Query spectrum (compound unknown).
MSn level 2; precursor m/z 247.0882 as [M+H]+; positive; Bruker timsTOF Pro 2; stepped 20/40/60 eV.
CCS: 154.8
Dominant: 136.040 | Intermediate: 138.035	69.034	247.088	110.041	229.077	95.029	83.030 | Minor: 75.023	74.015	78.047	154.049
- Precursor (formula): C13H12FN2O2+
- Annotate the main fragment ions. 229.077 C13H10FN2O+; 138.035 C7H5FNO+; 136.040 C7H6NO2+; 110.041 C6H5FN+; 95.029 C6H4F+
- What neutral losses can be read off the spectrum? H2O (water) to 229.077
- Chemical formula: C13H11FN2O2
- Elucidated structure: O=C(Nc1cccc(F)c1)c1cc(C2CC2)on1
